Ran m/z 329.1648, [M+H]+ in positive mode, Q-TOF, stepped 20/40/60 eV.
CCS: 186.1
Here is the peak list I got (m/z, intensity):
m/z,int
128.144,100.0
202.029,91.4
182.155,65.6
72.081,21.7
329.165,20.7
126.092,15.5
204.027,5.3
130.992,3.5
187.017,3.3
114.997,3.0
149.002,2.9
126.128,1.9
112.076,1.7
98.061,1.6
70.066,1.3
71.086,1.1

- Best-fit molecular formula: C14H24N4O3S
- Putative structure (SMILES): C1(N(CCC(C)C)C(=O)CCn2cc(S(N)(=O)=O)cn2)CC1
